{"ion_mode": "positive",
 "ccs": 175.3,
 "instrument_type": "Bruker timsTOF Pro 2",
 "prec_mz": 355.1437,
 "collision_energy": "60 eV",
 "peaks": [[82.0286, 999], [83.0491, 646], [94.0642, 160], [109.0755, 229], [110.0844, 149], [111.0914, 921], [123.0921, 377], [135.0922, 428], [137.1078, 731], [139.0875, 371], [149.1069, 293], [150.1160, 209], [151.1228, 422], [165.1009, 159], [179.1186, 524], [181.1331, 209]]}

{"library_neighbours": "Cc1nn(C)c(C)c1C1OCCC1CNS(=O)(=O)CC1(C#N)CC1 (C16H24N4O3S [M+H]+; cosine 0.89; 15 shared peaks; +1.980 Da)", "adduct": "[M+H]+", "formula": "C15H22N4O4S", "groups": "sulfonamide; pyrazole", "smiles": "Cc1nn(C)c(C)c1C1OCCC1CNS(=O)(=O)Cc1ccon1"}
